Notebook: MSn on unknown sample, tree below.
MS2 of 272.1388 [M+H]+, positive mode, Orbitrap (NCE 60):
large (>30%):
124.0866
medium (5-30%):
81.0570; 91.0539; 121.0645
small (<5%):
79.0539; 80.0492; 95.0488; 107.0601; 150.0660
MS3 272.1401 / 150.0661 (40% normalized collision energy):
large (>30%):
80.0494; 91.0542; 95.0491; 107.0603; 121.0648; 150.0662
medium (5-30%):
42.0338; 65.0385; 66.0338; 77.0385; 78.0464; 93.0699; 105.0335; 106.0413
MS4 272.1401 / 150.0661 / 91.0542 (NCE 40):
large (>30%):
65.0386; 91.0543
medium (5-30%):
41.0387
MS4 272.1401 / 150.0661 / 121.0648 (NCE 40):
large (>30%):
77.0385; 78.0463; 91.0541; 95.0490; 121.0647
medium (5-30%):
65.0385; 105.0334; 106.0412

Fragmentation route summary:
C15H18N3O2+, minus C8H10O gives C7H8N3O+, minus HN3O gives C7H7+
- Which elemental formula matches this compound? C15H17N3O2
- SMILES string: COc1cccc(CC(=O)Nc2cc(C)c(C)nn2)c1
- Known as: N-(5,6-dimethylpyridazin-3-yl)-2-(3-methoxyphenyl)acetamide
